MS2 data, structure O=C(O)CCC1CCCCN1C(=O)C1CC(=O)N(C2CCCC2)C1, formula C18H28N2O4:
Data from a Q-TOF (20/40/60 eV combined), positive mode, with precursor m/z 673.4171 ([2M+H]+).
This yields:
337.2126 = 999
140.1078 = 401
240.1233 = 120
673.4153 = 59
98.0971 = 57
Ion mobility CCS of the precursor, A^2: 255.2
